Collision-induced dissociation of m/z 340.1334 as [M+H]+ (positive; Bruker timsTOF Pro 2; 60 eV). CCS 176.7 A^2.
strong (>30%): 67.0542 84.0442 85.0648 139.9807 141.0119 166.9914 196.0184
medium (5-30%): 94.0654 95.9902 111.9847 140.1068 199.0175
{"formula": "C15H21N3O4S", "smiles": "COC(=O)c1c(C)nsc1NC(=O)N1CCCOC2CCCC21"}
